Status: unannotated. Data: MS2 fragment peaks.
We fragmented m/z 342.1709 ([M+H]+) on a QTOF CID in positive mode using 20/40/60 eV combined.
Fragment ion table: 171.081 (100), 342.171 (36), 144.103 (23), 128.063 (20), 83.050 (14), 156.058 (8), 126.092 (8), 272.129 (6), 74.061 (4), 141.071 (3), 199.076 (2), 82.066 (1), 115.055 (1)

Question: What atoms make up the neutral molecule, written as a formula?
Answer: C20H23NO4
Question: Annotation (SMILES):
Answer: COc1ccc2cccc(CC(=O)N3CCOC4(CCOC4)C3)c2c1
